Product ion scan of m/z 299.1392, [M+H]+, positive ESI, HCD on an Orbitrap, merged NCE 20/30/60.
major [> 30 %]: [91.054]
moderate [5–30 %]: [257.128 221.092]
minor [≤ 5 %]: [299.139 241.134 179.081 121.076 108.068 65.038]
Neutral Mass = 298.1317
Fragments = 257.128 C15H17N2O2+, 241.134 C15H17N2O+, 221.092 C11H13N2O3+, 121.076 C7H9N2+, 91.054 C7H7+
Neutral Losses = C2H2O (ketene) to 257.128, C6H6 (benzene) to 221.092
Diagnostic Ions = 91.054 = benzyl/tropylium
Formula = C17H18N2O3
Groups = amide, benzene ring
Smiles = CC(=O)Nc1ccc(NC(=O)COCc2ccccc2)cc1
